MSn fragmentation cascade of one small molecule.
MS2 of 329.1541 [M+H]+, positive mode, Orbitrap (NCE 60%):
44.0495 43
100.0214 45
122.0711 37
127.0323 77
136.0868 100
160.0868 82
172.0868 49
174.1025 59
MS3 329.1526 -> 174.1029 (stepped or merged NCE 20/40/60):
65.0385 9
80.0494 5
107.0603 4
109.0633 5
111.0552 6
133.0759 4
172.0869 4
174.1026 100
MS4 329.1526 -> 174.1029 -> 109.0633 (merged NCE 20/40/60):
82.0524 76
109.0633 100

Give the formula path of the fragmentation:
C16H21N6S+ -(C6H9N3S)-> C10H12N3+ -(C5H5)-> C5H7N3+
- Formula: C16H20N6S
- Structure, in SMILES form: Cc1ccnc(N2CC3CN(c4nc(C5CC5)ns4)CC3C2)n1
